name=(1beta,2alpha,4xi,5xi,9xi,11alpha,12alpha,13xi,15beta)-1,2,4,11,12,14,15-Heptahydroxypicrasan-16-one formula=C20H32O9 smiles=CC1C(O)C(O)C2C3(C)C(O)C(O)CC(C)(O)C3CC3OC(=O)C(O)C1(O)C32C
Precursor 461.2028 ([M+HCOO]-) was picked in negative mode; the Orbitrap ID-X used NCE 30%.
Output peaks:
strong (>30%): 397.185 44.998
medium (5-30%): 415.195 379.174 335.184 325.200 75.008
weak (<5%): 461.202 423.163 395.168 307.190 145.029
